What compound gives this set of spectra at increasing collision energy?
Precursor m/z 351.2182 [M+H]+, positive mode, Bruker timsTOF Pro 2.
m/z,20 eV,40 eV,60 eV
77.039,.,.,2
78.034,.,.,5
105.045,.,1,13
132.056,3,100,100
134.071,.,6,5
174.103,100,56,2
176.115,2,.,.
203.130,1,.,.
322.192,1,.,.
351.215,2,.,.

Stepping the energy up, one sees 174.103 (C10H12N3+) lose its lead to 132.056 (C7H6N3+).
1. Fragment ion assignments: 174.103 C10H12N3+, 132.056 C7H6N3+
2. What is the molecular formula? C21H26N4O
3. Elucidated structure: CC(C)n1ncc2cc(CNCC3CCOC3c3ccccc3)cnc21
4. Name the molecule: {[(2S,3R)-2-phenyloxolan-3-yl]methyl}({[1-(propan-2-yl)-1H-pyrazolo[3,4-b]pyridin-5-yl]methyl})amine
